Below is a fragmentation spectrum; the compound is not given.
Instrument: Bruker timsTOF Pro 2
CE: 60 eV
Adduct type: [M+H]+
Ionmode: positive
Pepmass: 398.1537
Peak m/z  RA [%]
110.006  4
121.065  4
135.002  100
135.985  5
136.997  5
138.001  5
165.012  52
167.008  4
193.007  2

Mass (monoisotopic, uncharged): 397.1460. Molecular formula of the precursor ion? C21H24N3O3S+. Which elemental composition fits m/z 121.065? C8H9O+. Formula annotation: C21H23N3O3S. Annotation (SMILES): COc1ccc(C2CCCCCN2C(=O)Cn2cnc3sccc3c2=O)cc1.
